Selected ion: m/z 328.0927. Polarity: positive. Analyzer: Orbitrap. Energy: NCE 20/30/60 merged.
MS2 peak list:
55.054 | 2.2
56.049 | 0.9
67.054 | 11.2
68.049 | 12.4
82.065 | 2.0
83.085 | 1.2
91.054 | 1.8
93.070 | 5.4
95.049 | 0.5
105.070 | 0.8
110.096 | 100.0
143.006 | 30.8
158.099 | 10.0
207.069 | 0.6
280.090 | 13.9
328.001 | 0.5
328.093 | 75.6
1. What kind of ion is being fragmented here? [M+H]+
2. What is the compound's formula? C16H19ClFNOS
3. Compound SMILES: CSC1CC2CCC(C1)N2C(=O)Cc1c(F)cccc1Cl
